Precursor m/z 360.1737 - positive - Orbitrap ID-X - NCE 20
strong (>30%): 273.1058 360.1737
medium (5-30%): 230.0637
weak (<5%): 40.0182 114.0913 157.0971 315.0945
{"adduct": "[M+H]+", "formula": "C19H25N3O2S", "fragments": "273.1058 C15H17N2OS+; 230.0637 C13H12NOS+", "neutral_losses": "C4H9NO (morpholine) to 273.1058", "smiles": "CCc1ccc(-c2nc(C)c(C(=O)NCCN3CCOCC3)s2)cc1"}
